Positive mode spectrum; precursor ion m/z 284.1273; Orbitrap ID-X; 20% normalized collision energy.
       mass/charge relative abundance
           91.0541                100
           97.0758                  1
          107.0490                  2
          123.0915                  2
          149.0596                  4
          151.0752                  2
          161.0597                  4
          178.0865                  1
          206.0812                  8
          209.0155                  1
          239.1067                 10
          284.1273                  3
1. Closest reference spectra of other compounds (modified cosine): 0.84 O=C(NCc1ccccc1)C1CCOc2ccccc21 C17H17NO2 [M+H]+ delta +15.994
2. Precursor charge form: [M+H]+
3. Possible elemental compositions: C9H21N3O5S (-0.6 ppm), C15H19F2NS (-2.1 ppm), C17H17NO3 (-2.9 ppm); 13 CHNOPSFCl formulas within 5 ppm
4. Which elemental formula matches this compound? C17H17NO3
5. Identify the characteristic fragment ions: 91.0541 = benzyl/tropylium
6. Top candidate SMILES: CC1Oc2ccccc2OC1C(=O)NCc1ccccc1
